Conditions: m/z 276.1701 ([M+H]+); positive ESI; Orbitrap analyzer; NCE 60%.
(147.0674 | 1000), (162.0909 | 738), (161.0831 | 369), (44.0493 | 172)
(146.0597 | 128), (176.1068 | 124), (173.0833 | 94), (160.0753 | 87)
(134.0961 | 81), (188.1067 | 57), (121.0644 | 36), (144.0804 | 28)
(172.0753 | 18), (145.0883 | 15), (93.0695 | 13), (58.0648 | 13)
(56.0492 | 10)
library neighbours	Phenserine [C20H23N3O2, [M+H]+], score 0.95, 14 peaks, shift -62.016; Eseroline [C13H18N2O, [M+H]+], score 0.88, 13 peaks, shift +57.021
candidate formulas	C10H22ClN7 (+1.1 ppm), C15H21N3O2 (-2.0 ppm), C10H21F4N3O (+2.7 ppm), C8H18FN9O (+3.6 ppm); 5 CHNOPSFCl formulas within 5 ppm
formula	C15H21N3O2
fragments	162.0909 C10H12NO+; 161.0831 C10H11NO+; 147.0674 C9H9NO+
class	Pyrroloindoles
np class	Alkaloids; Tryptophan alkaloids
name	physostigmine
smiles	CNC(=O)Oc1ccc2c(c1)C1(C)CCN(C)C1N2C
main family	Streptomycetaceae
